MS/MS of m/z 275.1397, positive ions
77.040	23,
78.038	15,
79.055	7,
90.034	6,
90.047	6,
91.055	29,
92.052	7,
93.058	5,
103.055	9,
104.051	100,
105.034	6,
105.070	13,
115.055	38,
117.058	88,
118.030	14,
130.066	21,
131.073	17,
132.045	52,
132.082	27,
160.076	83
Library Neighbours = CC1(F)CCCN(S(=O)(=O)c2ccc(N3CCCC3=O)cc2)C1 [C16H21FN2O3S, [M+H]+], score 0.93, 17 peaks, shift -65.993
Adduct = [M+H]+
Candidate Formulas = C15H18N2O3 (+2.5 ppm), C14H23ClO3 (-4.2 ppm), C8H15FN8O2 (+8.1 ppm); 19 CHNOPSFCl formulas within 10 ppm
Formula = C15H18N2O3
Precursor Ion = C15H19N2O3+
Groups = amide, lactam, benzene ring, morpholine
Smiles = O=C(c1cccc(N2CCCC2=O)c1)N1CCOCC1
Instrument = Bruker timsTOF Pro 2
Collision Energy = 60 eV
Ccs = 163.0
